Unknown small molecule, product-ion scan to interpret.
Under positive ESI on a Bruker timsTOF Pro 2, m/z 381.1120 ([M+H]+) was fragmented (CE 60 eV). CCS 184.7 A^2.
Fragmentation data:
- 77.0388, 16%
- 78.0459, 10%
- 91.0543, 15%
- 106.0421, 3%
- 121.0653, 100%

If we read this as [M+H]+, the neutral should be 381.1120 - 1.0073 = 380.1047 Da.
Taking C18H16N6O2S from the 160 candidates at 10 ppm (-2.2 ppm error, RDBE 14).
Annotated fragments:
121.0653 C8H9O+, loss of C10H8N6OS; methoxybenzyl
91.0543 C7H7+, loss of C11H10N6O2S; benzyl/tropylium
78.0459 C6H6+, loss of C12H11N6O2S
77.0388 C6H5+, loss of C12H12N6O2S; phenyl
Structural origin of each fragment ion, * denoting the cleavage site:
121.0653 *Cc1ccc(OC)cc1
91.0543 *Cc1ccc(*)cc1
78.0459 *c1ccc(*)cc1
77.0388 *c1ccc(*)cc1
The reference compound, COc1ccc(CNC(=O)CSc2nc3ccccc3c3nnnn23)cc1, has the formula C18H16N6O2S.
